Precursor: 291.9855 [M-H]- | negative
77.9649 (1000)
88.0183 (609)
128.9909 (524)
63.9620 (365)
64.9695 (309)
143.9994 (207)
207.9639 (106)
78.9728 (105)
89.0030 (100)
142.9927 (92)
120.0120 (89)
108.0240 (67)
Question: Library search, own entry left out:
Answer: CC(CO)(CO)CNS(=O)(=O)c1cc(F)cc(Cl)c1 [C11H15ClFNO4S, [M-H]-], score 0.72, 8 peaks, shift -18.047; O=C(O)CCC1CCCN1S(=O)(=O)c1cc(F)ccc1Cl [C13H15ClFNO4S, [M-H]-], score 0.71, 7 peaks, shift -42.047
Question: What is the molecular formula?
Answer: C10H9ClFNO4S
Question: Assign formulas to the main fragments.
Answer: 128.9909 C6H3ClF-; 77.9649 NO2S-; 63.9620 O2S-
Question: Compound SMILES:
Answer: O=C1CC(NS(=O)(=O)c2cc(F)cc(Cl)c2)CO1
Question: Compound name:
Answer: 3-chloro-5-fluoro-N-[(3S)-5-oxooxolan-3-yl]benzene-1-sulfonamide
Question: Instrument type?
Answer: Bruker timsTOF Pro 2
Question: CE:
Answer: 60 eV
Question: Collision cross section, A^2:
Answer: 155.2
